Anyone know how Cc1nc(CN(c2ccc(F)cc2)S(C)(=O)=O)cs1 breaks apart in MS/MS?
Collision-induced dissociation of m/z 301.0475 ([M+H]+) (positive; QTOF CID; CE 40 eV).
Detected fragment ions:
faint (below 5%) at m/z 148.056.
moderate (5-30%) at m/z 221.055 / 222.061.
intense (above 30% of base peak) at m/z 70.995 / 112.022.
CCS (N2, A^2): 161.8
